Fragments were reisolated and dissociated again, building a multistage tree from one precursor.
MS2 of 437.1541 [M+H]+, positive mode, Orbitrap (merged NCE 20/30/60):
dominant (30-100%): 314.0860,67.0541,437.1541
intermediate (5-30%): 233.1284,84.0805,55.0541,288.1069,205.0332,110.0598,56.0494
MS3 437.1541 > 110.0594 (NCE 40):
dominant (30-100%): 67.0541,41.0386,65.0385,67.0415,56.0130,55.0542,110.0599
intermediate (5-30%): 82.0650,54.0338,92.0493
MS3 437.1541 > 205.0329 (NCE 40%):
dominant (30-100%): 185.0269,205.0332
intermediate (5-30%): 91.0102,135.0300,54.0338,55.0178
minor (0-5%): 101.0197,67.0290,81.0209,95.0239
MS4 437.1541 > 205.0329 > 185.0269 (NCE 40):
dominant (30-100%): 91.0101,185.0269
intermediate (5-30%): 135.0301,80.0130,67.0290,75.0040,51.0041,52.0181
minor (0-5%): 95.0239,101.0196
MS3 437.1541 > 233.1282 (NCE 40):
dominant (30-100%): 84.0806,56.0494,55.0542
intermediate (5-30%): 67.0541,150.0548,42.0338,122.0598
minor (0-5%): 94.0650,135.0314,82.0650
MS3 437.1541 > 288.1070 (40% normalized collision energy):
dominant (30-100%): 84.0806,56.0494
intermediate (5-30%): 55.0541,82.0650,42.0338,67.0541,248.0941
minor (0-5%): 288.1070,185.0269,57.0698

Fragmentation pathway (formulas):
C19H20F3N6O3+ -(C13H12F3N5O2)-> C6H8NO+
C19H20F3N6O3+ -(C13H16N2O2)-> C6H4F3N4O+ -(FH)-> C6H3F2N4O+
C19H20F3N6O3+ -(C6H3F3N4O)-> C13H17N2O2+
C19H20F3N6O3+ -(C8H7NO2)-> C11H13F3N5O+
{"formula": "C19H19F3N6O3", "smiles": "COc1ccccc1NC(=O)N1CCC(COc2ccc3nnc(C(F)(F)F)n3n2)C1"}
